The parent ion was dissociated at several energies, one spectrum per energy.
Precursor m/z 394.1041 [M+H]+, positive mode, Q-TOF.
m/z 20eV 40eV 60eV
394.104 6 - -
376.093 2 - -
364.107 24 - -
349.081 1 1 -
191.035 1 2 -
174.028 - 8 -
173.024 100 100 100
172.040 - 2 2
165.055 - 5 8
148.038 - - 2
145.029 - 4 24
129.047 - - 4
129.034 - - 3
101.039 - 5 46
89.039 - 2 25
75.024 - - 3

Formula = C20H15N3O6
Smiles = COc1ccc(-c2nonc2NC(=O)c2cc3ccccc3oc2=O)cc1OC
